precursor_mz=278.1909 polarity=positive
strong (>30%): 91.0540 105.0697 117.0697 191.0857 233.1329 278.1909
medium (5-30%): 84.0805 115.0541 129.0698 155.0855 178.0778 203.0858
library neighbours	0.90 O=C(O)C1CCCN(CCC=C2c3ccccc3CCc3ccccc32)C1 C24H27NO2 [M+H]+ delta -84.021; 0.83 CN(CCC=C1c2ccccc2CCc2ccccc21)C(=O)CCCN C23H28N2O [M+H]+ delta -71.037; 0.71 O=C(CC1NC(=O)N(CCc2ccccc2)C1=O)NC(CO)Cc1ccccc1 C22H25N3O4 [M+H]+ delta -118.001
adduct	[M+H]+
formula	C20H23N
smiles	CN(C)CCC=C1c2ccccc2CCc2ccccc21
name	amitriptyline
instrument	Orbitrap ID-X
collision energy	stepped or merged NCE 20/30/60
